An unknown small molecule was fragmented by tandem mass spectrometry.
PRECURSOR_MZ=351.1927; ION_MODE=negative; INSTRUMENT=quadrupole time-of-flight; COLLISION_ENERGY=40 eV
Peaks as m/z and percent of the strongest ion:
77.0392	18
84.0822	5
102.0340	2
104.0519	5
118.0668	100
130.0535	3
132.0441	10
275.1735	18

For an [M+HCOO]- ion, the uncharged species has mass 351.1927 - 44.9982 = 306.1945 Da.
10 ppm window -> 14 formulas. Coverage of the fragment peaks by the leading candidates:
C17H26N2O3 +0.5 ppm, 100%
C15H28F2N2S +1.2 ppm, 91%
C10H23FN8O2 +5.5 ppm, 99%
C15H23FN6 -7.6 ppm, 100%
C13H22N8O +9.3 ppm, 100%
Candidates C17H26N2O3 and C15H23FN6 explain the spectrum equally; C17H26N2O3 is correct (+0.5 ppm, RDBE 6).
Sub-formulas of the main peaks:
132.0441 C8H6NO-, loss of C10H21NO4
118.0668 C8H8N-, loss of C10H19NO5
104.0519 C7H6N-, loss of C11H21NO5
84.0822 C5H10N-, loss of C13H17NO5
77.0392 C6H5-, loss of C12H22N2O5
Observed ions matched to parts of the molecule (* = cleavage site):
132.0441 *C(=O)NC(*)c1ccccc1
118.0668 *CC(N*)c1ccccc1
104.0519 *NC(*)c1ccccc1
77.0392 *c1ccccc1
Pretty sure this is CC1(C)CC(NC(=O)NC(CO)c2ccccc2)C(C)(C)O1 - formula checks out as C17H26N2O3.
